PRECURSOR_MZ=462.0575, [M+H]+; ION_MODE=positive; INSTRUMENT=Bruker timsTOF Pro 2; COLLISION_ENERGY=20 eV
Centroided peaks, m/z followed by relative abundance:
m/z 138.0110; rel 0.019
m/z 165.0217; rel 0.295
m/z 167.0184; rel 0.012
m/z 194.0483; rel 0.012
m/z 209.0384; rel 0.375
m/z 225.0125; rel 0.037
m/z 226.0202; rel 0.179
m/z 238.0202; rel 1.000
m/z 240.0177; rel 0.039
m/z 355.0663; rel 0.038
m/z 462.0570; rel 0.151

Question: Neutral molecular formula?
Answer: C18H16ClN7O2S2
Question: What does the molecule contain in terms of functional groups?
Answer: thioether, benzene ring, aryl chloride
Question: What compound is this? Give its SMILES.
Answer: O=S(C)(=O)c1ccc(-n2nnnc2CSc2nnc(-c3ccccc3Cl)n2C)cc1
